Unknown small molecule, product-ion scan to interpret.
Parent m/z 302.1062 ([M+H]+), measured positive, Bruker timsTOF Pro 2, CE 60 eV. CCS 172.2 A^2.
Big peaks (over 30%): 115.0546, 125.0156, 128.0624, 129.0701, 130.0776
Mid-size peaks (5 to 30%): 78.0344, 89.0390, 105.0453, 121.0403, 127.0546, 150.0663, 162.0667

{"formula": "C16H16ClN3O", "smiles": "n1ccc(C(N)=O)cc1N1CCCC1c1ccc(Cl)cc1", "name": "2-[2-(4-chlorophenyl)pyrrolidin-1-yl]pyridine-4-carboxamide"}
